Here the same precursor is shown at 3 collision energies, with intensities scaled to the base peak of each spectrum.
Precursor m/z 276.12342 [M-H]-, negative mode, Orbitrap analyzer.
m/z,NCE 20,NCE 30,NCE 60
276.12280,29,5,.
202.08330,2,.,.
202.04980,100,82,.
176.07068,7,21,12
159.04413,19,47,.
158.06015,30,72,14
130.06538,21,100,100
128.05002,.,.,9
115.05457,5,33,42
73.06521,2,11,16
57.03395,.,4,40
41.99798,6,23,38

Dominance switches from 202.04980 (C11H8NO3-) to 130.06538 (C9H8N-) across the collision energy range.
Question: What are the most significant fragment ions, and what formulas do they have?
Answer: 202.04980 C11H8NO3-, 176.07068 C10H10NO2-, 159.04413 C10H7O2-, 158.06015 C10H8NO-, 130.06538 C9H8N-, 115.05457 C9H7-, 73.06521 C4H9O-, 57.03395 C3H5O-
Question: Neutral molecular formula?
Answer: C15H19NO4
Question: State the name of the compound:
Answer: Boc-D-Tic-OH
Question: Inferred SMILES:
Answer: CC(C)(C)OC(=O)N1Cc2ccccc2CC1C(=O)O
